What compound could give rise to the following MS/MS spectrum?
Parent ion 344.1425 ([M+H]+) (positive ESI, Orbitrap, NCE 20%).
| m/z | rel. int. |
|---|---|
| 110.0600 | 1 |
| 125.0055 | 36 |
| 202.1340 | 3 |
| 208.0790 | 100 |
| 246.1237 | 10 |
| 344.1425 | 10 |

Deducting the [M+H]+ adduct from the precursor gives 344.1425 - 1.0073 = 343.1352 Da.
27 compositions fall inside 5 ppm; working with C18H21N3O2S (-0.7 ppm; RDBE 10).
Sub-formulas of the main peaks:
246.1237 C13H16N3O2+, loss of C5H6S
208.0790 C11H14NOS+, loss of C7H8N2O
125.0055 C6H5OS+, loss of C12H17N3O
Product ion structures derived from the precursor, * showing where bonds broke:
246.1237 *C(=O)N1CCC(COc2ccc(C3CC3)nn2)C1
208.0790 *CC1CCN(C(=O)c2cc(C)cs2)C1
125.0055 *C(=O)c1cc(C)cs1
Confirmed: Cc1csc(C(=O)N2CCC(COc3ccc(C4CC4)nn3)C2)c1 (C18H21N3O2S).
